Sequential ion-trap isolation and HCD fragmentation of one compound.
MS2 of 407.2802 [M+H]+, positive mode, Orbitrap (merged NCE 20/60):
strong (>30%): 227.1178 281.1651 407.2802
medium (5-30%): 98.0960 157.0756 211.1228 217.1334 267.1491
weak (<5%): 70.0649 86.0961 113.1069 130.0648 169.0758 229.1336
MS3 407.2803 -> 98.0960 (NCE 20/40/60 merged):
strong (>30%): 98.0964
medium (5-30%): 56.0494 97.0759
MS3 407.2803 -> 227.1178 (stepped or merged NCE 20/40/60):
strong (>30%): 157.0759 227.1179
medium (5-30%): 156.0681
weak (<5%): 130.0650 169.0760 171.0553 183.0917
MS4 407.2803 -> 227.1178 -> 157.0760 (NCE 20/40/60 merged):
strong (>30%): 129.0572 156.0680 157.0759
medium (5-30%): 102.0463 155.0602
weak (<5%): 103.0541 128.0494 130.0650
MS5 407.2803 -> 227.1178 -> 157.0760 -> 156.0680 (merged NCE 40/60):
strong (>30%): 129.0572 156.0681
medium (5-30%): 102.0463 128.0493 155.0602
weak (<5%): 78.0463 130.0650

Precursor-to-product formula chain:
C25H35N4O+ -(C19H23N3O)-> C6H12N+
C25H35N4O+ -(C11H20N2)-> C14H15N2O+ -(C4H6O)-> C10H9N2+ -(H)-> C10H8N2+
- Anyone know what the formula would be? C25H34N4O
- 2D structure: CC(C)N1CCN(CC#CCOC2CCN(c3ccnc4ccccc34)CC2)CC1
